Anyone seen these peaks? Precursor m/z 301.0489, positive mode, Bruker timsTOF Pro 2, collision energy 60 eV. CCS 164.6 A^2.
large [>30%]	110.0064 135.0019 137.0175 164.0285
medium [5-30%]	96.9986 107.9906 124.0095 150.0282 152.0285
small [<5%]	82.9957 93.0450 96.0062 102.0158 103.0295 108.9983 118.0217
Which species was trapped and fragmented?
[M+H]+
State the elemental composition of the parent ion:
C10H8F3N6S+
MolecularFormula:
C10H7F3N6S
How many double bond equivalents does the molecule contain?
9
Proposed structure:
FC(F)(F)c1n[nH]c(CNc2ncnc3sccc23)n1
